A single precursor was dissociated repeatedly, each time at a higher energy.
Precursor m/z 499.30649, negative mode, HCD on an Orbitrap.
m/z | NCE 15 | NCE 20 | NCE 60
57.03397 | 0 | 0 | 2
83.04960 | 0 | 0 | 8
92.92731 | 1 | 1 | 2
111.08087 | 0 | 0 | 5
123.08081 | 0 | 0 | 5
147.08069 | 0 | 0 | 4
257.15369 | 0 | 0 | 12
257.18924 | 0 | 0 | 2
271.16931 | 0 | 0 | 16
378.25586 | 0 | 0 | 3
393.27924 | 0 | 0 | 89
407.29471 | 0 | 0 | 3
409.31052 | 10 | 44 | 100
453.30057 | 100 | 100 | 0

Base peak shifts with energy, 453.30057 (C29H41O4-) first, then 409.31052 (C28H41O2-) at the top of the ramp.
adduct	[M+HCOO]-
fragments	453.30057 C29H41O4-; 409.31052 C28H41O2-; 393.27924 C27H37O2-; 271.16931 C18H23O2-; 257.15369 C17H21O2-
formula	C29H42O4
smiles	C=C(CCC(C)C1CCC2C3=C(C(=O)CC21C)C1(C)CCC(=O)C(C)C1CC3)C(C)C(=O)O
name	Antcin A
